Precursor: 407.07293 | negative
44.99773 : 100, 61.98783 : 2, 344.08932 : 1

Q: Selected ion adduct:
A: [M+HCOO]-
Q: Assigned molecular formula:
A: C17H13ClF2N4O
Q: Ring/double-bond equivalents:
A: 12
Q: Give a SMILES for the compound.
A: O=C(c1ccc2nnc(C(F)F)n2c1)N1CCC1c1ccc(Cl)cc1
Q: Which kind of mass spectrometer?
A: Orbitrap ID-X
Q: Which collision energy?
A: NCE 15%
